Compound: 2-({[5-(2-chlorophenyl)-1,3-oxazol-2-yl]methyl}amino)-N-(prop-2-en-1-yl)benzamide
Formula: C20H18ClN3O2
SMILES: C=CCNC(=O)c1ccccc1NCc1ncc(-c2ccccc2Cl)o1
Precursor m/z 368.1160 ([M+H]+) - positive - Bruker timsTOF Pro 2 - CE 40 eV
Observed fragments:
101.0391(2)  102.0467(3)  111.0002(8)(C6H4Cl+)  132.0449(15)(C8H6NO+)  137.0159(100)  138.9952(94)  171.0555(5)(C10H7N2O+)  189.1029(2)(C11H13N2O+)  192.0219(16)(C10H7ClNO+)  311.0591(7)(C17H12ClN2O2+)
CCS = 190.4
